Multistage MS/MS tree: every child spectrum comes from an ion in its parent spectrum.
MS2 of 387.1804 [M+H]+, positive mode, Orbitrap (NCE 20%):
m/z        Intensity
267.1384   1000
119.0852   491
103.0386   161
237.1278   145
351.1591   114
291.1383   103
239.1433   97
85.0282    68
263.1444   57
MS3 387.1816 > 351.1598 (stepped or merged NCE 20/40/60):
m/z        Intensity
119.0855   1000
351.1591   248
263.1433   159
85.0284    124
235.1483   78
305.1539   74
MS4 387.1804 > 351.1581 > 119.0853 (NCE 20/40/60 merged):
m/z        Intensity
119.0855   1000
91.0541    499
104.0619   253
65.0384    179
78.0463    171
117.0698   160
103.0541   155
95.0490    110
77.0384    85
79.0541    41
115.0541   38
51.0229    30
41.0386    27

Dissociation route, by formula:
C22H27O6+ -(H4O2)-> C22H23O4+ -(C13H12O4)-> C9H11+
Question: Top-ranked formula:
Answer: C22H26O6
Question: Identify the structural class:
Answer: Organoheterocyclic compounds > Isocoumarans
Question: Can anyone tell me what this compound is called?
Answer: Tofogliflozin
Question: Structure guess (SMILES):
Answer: CCc1ccc(Cc2ccc3c(c2)C2(OC3)OC(CO)C(O)C(O)C2O)cc1
